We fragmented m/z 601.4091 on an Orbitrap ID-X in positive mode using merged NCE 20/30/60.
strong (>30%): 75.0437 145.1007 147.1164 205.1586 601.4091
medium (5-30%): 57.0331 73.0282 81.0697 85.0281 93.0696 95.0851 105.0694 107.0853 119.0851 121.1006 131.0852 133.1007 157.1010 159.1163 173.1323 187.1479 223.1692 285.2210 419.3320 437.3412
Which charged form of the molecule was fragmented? [M+H-H2O]+
Precursor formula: C36H57O7+
Can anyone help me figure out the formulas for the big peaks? 437.3412 C30H45O2+, 205.1586 C14H21O+, 187.1479 C14H19+, 147.1164 C11H15+, 145.1007 C11H13+, 105.0694 C8H9+, 75.0437 C3H7O2+, 57.0331 C3H5O+
What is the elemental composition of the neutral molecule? C36H58O8
SMILES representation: CC1OC(OC2CCC3(C)C(CCC4(C)C3C=CC35OCC6(CCC(C)(C)CC63)C(O)CC45C)C2(C)CO)C(O)C(O)C1O
Q: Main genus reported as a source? Bupleurum
